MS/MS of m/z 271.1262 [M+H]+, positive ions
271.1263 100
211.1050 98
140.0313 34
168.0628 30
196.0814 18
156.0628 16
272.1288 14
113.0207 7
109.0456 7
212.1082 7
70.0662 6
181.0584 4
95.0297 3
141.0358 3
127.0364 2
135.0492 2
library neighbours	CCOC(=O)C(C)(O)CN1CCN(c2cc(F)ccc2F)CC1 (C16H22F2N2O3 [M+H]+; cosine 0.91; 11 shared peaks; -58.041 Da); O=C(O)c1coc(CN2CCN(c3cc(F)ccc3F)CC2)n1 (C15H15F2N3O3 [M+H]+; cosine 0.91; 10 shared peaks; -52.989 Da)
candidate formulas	C10H17F3N2O3 (-0.8 ppm), C13H16F2N2O2 (+3.5 ppm), C8H17ClF2N6 (+6.6 ppm); 22 CHNOPSFCl formulas within 10 ppm
formula	C13H16F2N2O2
precursor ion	C13H17F2N2O2+
fragments	211.1050 C11H13F2N2+, 168.0628 C9H8F2N+, 140.0313 C7H4F2N+
rdbe	6
groups	carboxylic acid, tertiary amine, aniline nitrogen, benzene ring, piperazine, aryl fluoride
smiles	c1c(F)ccc(F)c1N1CCN(CCC(=O)O)CC1
instrument	Bruker timsTOF Pro 2
collision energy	20/40/60 eV combined
ccs	160.1
